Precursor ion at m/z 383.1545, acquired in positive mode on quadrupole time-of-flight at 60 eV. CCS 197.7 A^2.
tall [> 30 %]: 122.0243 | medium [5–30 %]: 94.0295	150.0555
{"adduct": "[M+H]+", "neutral_mass": "382.1463", "precursor_ion": "C20H23N4O2S+", "fragments": "150.0555 C8H8NO2+, 122.0243 C6H4NO2+, 94.0295 C5H4NO+", "formula": "C20H22N4O2S", "rdbe": "12", "groups": "amide, tertiary amine, benzene ring, pyridine, piperazine, thiazole", "smiles": "c1cc(C(=O)N2CCN(Cc3nc4ccccc4s3)CC2)cnc1OCC"}
